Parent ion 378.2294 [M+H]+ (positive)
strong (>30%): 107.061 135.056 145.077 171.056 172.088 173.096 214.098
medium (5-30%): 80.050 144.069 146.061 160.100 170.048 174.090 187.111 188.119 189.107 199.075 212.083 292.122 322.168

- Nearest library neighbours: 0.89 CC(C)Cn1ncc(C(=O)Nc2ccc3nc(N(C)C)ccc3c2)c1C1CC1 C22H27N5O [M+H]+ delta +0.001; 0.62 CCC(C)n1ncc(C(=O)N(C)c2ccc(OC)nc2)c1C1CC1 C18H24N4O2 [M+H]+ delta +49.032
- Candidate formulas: C22H27N5O (+1.5 ppm), C16H29F2N5O3 (-4.6 ppm), C18H33ClFN3O2 (-6.4 ppm), C22H32FNOS (+8.6 ppm), C14H28FN7O4 (+9.1 ppm); 32 CHNOPSFCl formulas within 10 ppm
- Empirical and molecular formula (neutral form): C22H27N5O
- Fragment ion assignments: 214.098 C12H12N3O+; 145.077 C9H9N2+; 135.056 C7H7N2O+
- What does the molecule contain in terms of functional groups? amide, benzene ring, pyridine, pyrazole
- Putative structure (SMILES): CCC(C)n1ncc(C(=O)Nc2ccc3nc(N(C)C)ccc3c2)c1C1CC1
- Instrument: Bruker timsTOF Pro 2
- Energy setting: 60 eV
- Collision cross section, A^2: 207.2
